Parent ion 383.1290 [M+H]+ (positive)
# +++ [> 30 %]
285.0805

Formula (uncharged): C18H18N6O2S. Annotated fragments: 285.0805 C14H13N4OS+. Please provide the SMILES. Cc1cc(NC(=O)CSc2nnc3c4ccccc4n(C(C)C)c3n2)no1. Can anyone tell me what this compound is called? 2-(9-Isopropyl-9H-1,3,4,9-tetraaza-fluoren-2-ylsulfanyl)-N-(5-methyl-isoxazol-3-yl)-acetamide. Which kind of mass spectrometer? Orbitrap ID-X. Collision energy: 20% (normalized).
